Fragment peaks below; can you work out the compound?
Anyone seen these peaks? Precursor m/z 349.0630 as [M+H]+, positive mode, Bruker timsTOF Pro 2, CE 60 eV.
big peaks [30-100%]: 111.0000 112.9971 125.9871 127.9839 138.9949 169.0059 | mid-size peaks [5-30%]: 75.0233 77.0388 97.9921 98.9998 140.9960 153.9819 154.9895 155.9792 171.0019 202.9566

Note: [M+H]+ assumed; M = 349.0630 - 1.0073 = 348.0557 Da.
Mass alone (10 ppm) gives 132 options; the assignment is C13H17ClN2O5S, error +3.0 ppm, RDBE 6.
Observed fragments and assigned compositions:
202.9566 C7H4ClO3S+, loss of C6H14N2O2
154.9895 C7H4ClO2+, loss of C6H14N2O3S
138.9949 C7H4ClO+, loss of C6H14N2O4S
111.0000 C6H4Cl+, loss of C7H14N2O5S
77.0388 C6H5+, loss of C7H13ClN2O5S; phenyl
75.0233 C6H3+, loss of C7H15ClN2O5S
Possible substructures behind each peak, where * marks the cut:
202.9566 *C(=O)c1ccc(Cl)cc1S(*)(=O)=O
154.9895 *OC(=O)c1ccc(Cl)cc1*
138.9949 *C(=O)c1ccc(Cl)cc1*
111.0000 *c1ccc(Cl)cc1*
Annotated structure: methyl 4-chloro-2-{[(dimethylcarbamoyl)methyl](methyl)sulfamoyl}benzoate (C13H17ClN2O5S), COC(=O)c1ccc(Cl)cc1S(=O)(=O)N(C)CC(=O)N(C)C
